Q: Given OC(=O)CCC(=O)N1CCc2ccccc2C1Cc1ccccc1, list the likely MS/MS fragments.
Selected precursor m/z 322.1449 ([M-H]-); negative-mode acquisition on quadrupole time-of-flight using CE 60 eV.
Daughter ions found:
70.0308 [107]
91.0543 [64]
98.0242 [436]
99.0092 [100]
99.0144 [55]
115.0559 [999]
116.0356 [24]
191.0855 [244]
Collision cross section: 179.2
